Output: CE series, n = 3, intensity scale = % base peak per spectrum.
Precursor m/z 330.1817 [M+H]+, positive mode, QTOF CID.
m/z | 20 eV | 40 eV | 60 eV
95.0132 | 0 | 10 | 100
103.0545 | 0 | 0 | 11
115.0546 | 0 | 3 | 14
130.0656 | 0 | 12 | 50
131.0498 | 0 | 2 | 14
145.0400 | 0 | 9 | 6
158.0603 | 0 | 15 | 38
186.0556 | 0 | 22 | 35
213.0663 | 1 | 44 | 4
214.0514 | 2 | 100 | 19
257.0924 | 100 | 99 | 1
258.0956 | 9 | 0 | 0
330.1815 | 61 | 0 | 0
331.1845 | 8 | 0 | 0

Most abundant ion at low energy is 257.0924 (C14H13N2O3+); at high energy it is 95.0132 (C5H3O2+).
Best-fit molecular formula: C18H23N3O3. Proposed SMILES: C(CN(CC)CC)NC(=O)c1cccc(NC(=O)c2ccco2)c1.
